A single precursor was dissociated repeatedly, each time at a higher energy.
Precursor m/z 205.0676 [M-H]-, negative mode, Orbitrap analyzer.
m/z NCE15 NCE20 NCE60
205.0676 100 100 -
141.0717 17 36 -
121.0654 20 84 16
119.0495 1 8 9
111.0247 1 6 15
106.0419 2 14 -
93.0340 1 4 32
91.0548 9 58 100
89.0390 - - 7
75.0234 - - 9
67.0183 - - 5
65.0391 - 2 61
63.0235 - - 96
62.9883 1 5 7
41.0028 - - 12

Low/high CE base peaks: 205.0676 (C9H11F2O3-) / 91.0548 (C7H7-).
- Formula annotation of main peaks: 141.0717 C8H10FO-; 121.0654 C8H9O-; 111.0247 C6H4FO-; 106.0419 C7H6O-; 93.0340 C6H5O-; 91.0548 C7H7-; 65.0391 C5H5-; 63.0235 C5H3-
- Formula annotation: C9H12F2O3
- SMILES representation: C1COCCC1C1(C(=O)O)CC1(F)F
